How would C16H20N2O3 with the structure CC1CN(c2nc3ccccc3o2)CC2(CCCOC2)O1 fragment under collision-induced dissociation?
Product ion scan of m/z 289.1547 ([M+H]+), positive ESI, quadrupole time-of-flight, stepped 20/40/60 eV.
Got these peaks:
289.1561 999 C16H21N2O3+
175.0875 443 C10H11N2O+
97.0658 140 C6H9O+
205.0980 132 C11H13N2O2+
134.0497 120 C7H6N2O+
147.0565 70 C8H7N2O+
135.0564 67 C7H7N2O+
133.0512 37
Ion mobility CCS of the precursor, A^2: 164.5
